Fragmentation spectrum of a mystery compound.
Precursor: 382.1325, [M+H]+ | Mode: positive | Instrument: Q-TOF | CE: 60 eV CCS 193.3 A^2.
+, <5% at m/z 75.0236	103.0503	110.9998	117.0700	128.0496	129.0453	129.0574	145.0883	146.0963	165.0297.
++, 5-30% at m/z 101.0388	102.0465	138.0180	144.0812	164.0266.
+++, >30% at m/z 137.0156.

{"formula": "C21H20ClN3O2", "smiles": "NC(=O)C1(c2ccccc2)CCN(Cc2coc(-c3cccc(Cl)c3)n2)C1"}
